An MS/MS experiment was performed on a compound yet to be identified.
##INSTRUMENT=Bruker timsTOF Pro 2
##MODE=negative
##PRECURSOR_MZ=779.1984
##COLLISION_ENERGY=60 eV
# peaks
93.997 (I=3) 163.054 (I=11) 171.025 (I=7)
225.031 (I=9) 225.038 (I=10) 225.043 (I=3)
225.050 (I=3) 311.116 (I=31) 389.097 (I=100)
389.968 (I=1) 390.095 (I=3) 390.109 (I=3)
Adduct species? [2M-H]-
Enter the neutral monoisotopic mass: 390.1032
Main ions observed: 163.054 C5H11N2O2S-
m/z 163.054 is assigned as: C5H11N2O2S-
Best-fit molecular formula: C14H22N4O5S2
What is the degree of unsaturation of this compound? 6
Functional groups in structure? amide; tertiary amine; sulfonamide; benzene ring; piperazine
Which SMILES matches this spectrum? C1CN(CCC(=O)Nc2cccc(S(N)(=O)=O)c2)CCN1S(C)(=O)=O
